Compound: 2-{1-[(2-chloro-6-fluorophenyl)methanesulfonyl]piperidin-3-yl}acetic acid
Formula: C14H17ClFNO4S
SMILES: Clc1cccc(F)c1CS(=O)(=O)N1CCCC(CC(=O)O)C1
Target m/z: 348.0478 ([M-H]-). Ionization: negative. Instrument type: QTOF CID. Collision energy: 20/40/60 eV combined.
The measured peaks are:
m/z 280.0750 intensiteit 100
m/z 142.0873 intensiteit 36 (C7H12NO2-)
m/z 328.0418 intensiteit 27 (C14H15ClNO4S-)
m/z 348.0496 intensiteit 24 (C14H16ClFNO4S-)
m/z 252.0789 intensiteit 4
m/z 236.0859 intensiteit 3
m/z 201.9716 intensiteit 3
